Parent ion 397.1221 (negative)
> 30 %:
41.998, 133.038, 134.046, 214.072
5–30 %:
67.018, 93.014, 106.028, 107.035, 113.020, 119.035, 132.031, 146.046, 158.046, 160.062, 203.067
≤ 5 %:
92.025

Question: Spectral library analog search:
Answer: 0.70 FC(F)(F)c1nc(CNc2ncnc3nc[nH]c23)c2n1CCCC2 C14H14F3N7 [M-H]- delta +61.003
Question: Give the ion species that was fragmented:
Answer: [M-H]-
Question: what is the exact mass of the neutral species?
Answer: 398.1303
Question: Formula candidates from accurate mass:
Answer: C9H22F4N8OS2 (-0.1 ppm), C22H15FN6O (+0.6 ppm), C19H16F2N6O2 (-2.3 ppm), C13H24ClFN6O3S (-2.4 ppm), C9H26Cl2FN8O2P (+4.1 ppm); 84 CHNOPSFCl formulas within 5 ppm
Question: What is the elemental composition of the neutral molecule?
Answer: C19H16F2N6O2
Question: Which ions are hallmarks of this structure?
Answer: 41.998 = cyanate
Question: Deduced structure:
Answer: O=C(NCCn1ncc2c(NCc3ccco3)ncnc21)c1ccc(F)cc1F
Question: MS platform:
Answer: Orbitrap ID-X
Question: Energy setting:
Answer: 60% (normalized)
